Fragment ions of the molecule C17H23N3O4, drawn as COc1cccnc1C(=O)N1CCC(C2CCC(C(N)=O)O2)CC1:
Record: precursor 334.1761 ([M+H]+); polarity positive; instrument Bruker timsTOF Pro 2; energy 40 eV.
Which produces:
78.0345 76 C5H4N+
108.0447 100 C6H6NO+
119.0865 3 C9H11+
136.0395 90 C7H6NO2+
153.0658 3 C7H9N2O2+
154.0509 3
165.0663 7 C8H9N2O2+
181.1337 4 C10H17N2O+
185.0717 7 C11H9N2O+
289.1556 4 C16H21N2O3+
334.1770 2 C17H24N3O4+
Collision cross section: 173.7
